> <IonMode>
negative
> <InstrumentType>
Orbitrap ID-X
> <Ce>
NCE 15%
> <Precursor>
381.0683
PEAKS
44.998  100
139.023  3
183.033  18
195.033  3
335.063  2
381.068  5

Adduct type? [M+HCOO]-. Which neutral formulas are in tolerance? C16H17ClN2O2S (+0.5 ppm), C19H10F2N2O2 (-2.8 ppm), C10H12N10S2 (+3.9 ppm), C8H15F3N4O5S (-4.2 ppm), C17H9F5N2 (+4.5 ppm); 56 CHNOPSFCl formulas within 5 ppm. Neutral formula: C16H17ClN2O2S. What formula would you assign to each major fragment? 183.033 C8H8ClN2O-. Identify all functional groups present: ketone, urea, benzene ring, thiophene, aryl chloride. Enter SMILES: CC(=O)c1ccc(CCNC(=O)NCc2ccc(Cl)cc2)s1.
